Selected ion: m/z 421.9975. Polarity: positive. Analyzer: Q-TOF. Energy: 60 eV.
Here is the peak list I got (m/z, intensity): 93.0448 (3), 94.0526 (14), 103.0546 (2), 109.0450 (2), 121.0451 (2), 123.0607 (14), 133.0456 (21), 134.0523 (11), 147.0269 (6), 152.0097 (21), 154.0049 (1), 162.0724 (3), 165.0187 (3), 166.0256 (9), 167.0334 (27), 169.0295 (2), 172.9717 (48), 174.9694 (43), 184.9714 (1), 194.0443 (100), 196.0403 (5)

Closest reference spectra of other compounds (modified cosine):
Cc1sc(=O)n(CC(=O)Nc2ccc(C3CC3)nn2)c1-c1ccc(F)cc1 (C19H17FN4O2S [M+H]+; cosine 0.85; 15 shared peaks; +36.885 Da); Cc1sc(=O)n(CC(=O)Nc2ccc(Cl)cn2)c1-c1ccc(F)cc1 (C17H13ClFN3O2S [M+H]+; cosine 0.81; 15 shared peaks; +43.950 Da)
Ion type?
[M+H]+
Formula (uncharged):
C17H13BrFN3O2S
What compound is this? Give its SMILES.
Cc1sc(=O)n(CC(=O)Nc2ccncc2Br)c1-c1ccc(F)cc1
